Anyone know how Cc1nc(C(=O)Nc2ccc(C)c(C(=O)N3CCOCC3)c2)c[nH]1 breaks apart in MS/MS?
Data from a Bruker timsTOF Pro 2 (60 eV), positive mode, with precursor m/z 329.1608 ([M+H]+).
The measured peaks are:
major (above 30% of base peak): 109.0400 [C5H5N2O+]
moderate (5-30%): 106.0657 [C7H8N+], 81.0453 [C4H5N2+], 134.0606 [C8H8NO+]
minor (below 5%): 79.0548, 77.0391 [C6H5+], 89.0391 [C7H5+], 145.0761 [C9H9N2+]
Ion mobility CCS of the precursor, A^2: 182.5
